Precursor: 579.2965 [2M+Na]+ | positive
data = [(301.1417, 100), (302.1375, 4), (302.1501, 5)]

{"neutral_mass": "278.1531", "formula": "C17H18N4", "fragments": "301.1417 C17H18N4Na+", "instrument": "Bruker timsTOF Pro 2", "collision_energy": "20 eV", "ccs": "248.0"}
